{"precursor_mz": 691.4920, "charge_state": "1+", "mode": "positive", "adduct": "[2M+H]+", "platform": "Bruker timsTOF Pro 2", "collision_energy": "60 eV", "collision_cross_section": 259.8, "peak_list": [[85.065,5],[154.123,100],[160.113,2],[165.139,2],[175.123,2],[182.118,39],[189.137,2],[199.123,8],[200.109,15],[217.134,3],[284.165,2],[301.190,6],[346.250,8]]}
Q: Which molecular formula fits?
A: C20H31N3O2
Q: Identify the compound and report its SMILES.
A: Cc1cc(CN(C)C)cc(NC(=O)C2CCCN2C(=O)C(C)(C)C)c1
